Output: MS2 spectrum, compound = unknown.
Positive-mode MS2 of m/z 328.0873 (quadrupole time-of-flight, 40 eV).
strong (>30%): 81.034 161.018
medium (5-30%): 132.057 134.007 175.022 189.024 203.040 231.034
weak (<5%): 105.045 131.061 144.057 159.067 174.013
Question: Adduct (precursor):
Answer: [M+H]+
Question: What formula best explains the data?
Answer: C15H13N5O2S
Question: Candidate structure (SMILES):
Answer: O=C(CSc1nnc2[nH]c3ccccc3n12)NCc1ccco1
